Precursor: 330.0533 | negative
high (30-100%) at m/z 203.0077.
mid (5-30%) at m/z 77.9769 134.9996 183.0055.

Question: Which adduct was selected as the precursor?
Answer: [M-H]-
Question: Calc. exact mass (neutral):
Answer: 331.0602
Question: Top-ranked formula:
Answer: C13H12F3N3O2S
Question: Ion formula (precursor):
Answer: C13H11F3N3O2S-
Question: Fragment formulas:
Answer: 203.0077 C7H2F3N2O2-
Question: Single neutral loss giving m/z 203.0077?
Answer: C6H9NS
Question: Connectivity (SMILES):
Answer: CN(Cc1ccsc1)C(=O)Nc1cc(C(F)(F)F)c[nH]c1=O
Question: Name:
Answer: 3-methyl-1-[2-oxo-5-(trifluoromethyl)-1,2-dihydropyridin-3-yl]-3-[(thiophen-3-yl)methyl]urea
Question: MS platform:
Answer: Bruker timsTOF Pro 2
Question: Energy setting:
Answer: stepped 20/40/60 eV
Question: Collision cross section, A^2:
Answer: 258.7
